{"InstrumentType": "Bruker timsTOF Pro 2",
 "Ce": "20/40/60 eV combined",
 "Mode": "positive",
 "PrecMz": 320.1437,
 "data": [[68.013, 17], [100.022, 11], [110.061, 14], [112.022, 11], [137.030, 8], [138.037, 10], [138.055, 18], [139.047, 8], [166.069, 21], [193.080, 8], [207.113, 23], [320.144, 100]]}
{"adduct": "[M+H]+", "formula": "C16H21N3O2S", "smiles": "Cc1csc(C2CCCCN2C(=O)c2cc(C(C)C)no2)n1"}
